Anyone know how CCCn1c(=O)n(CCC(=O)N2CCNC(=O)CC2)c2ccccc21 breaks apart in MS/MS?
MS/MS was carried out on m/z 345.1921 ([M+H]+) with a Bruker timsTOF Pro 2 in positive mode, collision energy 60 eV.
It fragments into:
119.061:100 147.056:98 189.103:71 135.056:24 177.103:12 98.061:10 97.077:7 169.097:4 92.050:3 107.061:3
Ion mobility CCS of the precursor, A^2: 175.4
